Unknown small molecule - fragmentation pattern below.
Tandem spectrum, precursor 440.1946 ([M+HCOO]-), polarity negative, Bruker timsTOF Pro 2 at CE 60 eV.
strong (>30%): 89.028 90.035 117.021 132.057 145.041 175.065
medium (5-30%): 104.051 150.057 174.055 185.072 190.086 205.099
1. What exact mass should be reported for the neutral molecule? 395.1957
2. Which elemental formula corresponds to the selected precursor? C22H26N5O5-
3. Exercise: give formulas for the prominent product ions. 190.086 C11H12NO2-, 175.065 C8H7N4O-, 150.057 C8H8NO2-, 145.041 C8H5N2O-, 132.057 C7H6N3-, 104.051 C7H6N-, 90.035 C6H4N-, 89.028 C6H3N-
4. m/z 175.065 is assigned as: C8H7N4O-
5. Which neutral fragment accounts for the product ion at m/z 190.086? C11H14N4O3
6. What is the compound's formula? C21H25N5O3
7. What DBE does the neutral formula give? 12
8. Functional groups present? amide, methoxy, aniline nitrogen, benzene ring, pyrrolidine
9. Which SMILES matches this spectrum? COc1cc(OC)cc(N2CCC(CNC(=O)c3ccc4c(c3)nnn4C)C2)c1
10. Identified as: N-{[1-(3,5-dimethoxyphenyl)pyrrolidin-3-yl]methyl}-1-methyl-1H-1,2,3-benzotriazole-5-carboxamide
